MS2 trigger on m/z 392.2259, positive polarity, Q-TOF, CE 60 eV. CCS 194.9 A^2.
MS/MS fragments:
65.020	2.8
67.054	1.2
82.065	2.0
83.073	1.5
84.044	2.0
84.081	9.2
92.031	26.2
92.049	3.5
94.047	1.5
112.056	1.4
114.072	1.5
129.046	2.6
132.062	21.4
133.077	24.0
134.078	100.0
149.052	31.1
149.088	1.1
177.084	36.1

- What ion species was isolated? [M+H]+
- Identify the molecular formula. C20H27F2N5O
- Give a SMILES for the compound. C1CC(n2c(C)nc3ccccc32)CCN1C(=O)NC1CCN(CC(F)F)C1
